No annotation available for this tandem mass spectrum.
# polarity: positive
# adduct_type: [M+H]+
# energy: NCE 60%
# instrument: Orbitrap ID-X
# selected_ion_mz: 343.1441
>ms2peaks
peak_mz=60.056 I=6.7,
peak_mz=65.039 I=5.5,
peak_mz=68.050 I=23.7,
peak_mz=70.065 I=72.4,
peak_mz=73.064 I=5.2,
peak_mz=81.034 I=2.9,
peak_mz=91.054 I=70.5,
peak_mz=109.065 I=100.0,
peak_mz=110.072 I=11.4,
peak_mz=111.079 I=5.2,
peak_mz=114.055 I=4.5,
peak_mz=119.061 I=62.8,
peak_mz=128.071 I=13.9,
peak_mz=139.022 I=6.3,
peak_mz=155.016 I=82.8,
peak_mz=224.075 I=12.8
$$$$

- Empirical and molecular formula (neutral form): C14H22N4O4S
- Proposed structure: COC(=O)C(CCCN=C(N)N)NS(=O)(=O)c1ccc(C)cc1
- Which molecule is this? Tame
